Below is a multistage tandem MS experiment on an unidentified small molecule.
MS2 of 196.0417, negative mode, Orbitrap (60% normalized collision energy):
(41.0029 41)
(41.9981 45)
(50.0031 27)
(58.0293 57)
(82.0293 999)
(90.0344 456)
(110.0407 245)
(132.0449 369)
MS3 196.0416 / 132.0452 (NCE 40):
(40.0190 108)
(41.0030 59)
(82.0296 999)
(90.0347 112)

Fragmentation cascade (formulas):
C9H7FNO3-, minus CHFO2 gives C8H6NO-
Which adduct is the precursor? [M-H]-
Anyone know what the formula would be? C9H8FNO3
Report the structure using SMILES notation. CC(=O)Nc1ccc(F)c(C(=O)O)c1
Identity: 5-acetamido-2-fluorobenzoic acid
